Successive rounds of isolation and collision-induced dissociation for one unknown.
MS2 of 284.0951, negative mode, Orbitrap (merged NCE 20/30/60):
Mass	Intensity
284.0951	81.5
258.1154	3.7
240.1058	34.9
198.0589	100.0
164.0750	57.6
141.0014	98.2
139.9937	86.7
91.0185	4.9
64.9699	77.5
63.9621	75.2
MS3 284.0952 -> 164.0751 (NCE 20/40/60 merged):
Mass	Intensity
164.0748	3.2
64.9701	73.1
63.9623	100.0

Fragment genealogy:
C13H18NO4S- -(C7H4O2)-> C6H14NO2S-
Adduct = [M-H]-
Formula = C13H19NO4S
Smiles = c1(S(=O)(=O)N(CCC)CCC)ccc(C(=O)O)cc1
Name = probenecid
